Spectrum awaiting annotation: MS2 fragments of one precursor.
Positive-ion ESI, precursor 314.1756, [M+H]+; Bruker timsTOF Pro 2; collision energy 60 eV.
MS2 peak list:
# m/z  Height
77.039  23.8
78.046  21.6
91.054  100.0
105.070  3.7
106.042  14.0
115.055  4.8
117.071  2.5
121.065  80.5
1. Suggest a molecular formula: C19H23NO3
2. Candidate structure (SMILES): COc1cccc(COC(C)C(=O)NC(C)c2ccccc2)c1
